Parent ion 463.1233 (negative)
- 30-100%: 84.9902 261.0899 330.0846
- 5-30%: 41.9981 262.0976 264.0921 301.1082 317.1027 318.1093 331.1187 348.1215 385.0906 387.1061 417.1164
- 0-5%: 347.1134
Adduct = [M+HCOO]-
Candidate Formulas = C20H17F3N4O3 (-0.4 ppm), C10H15F5N10O3 (+0.5 ppm), C17H24ClF5N2S (-4.3 ppm), C14H28ClN2O8P (-5.0 ppm); 106 CHNOPSFCl formulas within 5 ppm
Formula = C20H17F3N4O3
Fragments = 417.1164 C20H16F3N4O3-; 385.0906 C19H12F3N4O2-; 347.1134 C17H14F3N4O-; 331.1187 C17H14F3N4-; 262.0976 C16H12N3O-; 84.9902 CF3O-; 41.9981 CNO-
Diagnostic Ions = 41.9981 = cyanate
Class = Organoheterocyclic compounds > Diazines > Pyrimidines and pyrimidine derivatives
Groups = amide; alcohol; aniline nitrogen; benzene ring; pyrimidine; trifluoromethyl
Smiles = C(CO)NC(=O)c1cccc(-c2cc(Nc3ccc(OC(F)(F)F)cc3)ncn2)c1
Name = GNF-5
Instrument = Orbitrap ID-X
Collision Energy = 60% (normalized)
